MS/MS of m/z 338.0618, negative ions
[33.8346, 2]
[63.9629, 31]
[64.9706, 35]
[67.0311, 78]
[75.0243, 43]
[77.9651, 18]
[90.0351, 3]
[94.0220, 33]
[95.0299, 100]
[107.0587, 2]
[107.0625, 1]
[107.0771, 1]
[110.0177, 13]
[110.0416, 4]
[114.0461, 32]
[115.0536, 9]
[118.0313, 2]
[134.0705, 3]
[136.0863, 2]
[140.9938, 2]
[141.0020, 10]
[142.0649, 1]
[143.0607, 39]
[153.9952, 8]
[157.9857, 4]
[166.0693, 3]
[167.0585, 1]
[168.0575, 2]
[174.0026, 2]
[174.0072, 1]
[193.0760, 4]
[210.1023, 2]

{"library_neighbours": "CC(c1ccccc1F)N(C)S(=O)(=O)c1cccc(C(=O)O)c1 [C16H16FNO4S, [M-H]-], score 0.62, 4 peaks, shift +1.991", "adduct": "[M-H]-", "formula": "C14H14FN3O4S", "precursor_ion": "C14H13FN3O4S-", "fragments": "141.0020 C6H5O2S-, 95.0299 C6H4F-, 94.0220 C6H3F-, 90.0351 C6H4N-, 77.9651 NO2S-, 75.0243 C6H3-, 64.9706 HO2S-, 63.9629 O2S-", "smiles": "O=C(O)c1ccc(F)c(S(=O)(=O)N2CCC(n3cccn3)C2)c1", "name": "4-fluoro-3-{[3-(1H-pyrazol-1-yl)pyrrolidin-1-yl]sulfonyl}benzoic acid", "instrument": "Bruker timsTOF Pro 2", "collision_energy": "60 eV", "ccs": "170.0"}
